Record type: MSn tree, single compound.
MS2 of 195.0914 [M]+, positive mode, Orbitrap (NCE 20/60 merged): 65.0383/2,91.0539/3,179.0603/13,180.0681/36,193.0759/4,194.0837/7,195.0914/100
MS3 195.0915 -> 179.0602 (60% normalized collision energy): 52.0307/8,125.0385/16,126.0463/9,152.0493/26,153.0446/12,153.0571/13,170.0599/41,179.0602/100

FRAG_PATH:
C13H11N2+ -(CH4)-> C12H7N2+
Formula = C13H11N2+
Smiles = C[n+]1c2ccccc2nc2ccccc21
Name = 5-methylphenazin-5-ium
